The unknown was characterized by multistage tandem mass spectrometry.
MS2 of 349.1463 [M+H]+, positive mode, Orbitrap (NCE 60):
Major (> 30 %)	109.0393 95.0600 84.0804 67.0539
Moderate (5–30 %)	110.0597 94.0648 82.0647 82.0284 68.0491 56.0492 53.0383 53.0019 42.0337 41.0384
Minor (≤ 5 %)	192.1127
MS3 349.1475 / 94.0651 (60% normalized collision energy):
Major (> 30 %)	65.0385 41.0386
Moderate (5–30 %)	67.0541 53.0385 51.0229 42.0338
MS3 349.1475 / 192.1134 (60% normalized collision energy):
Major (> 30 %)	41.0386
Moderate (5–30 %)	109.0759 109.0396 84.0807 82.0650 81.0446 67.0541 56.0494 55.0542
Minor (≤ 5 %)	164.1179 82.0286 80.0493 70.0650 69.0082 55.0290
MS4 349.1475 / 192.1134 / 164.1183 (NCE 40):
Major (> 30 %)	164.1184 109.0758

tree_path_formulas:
C17H19F2N4O2+, minus C11H11F2N3O2 gives C6H8N+
C17H19F2N4O2+, minus C7H5F2NO gives C10H14N3O+, minus CO gives C9H14N3+
1. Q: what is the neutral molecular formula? C17H18F2N4O2
2. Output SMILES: c1(C2CCCN(C(=O)Nc3cc(F)ccc3F)C2)nc(C2CC2)no1
